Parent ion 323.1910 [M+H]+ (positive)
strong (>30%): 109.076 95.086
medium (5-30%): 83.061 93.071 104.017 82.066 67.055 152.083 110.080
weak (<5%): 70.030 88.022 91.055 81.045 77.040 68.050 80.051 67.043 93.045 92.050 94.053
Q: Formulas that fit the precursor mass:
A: C21H23FN2 (-2.5 ppm), C16H26N4OS (+3.1 ppm), C8H22F4N8O (-4.8 ppm); 24 CHNOPSFCl formulas within 10 ppm
Q: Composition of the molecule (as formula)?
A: C16H26N4OS
Q: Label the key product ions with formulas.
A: 109.076 C6H9N2+, 95.086 C7H11+, 83.061 C4H7N2+
Q: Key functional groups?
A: urea, thioether, pyrazole
Q: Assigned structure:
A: C1N(C(=O)NC(C)c2cnn(C)c2)CCSC12CCCCC2
Q: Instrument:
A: Bruker timsTOF Pro 2
Q: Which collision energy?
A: 60 eV
Q: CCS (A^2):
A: 185.6
